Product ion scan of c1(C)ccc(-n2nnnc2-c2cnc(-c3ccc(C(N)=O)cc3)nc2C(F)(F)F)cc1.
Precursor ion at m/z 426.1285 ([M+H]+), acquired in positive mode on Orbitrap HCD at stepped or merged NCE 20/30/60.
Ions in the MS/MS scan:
# +++, >30%
248.050,378.116,398.123
# ++, 5-30%
91.054 [C7H7+],156.069,326.064,347.077,355.114,383.112,426.130 [C20H15F3N7O+]
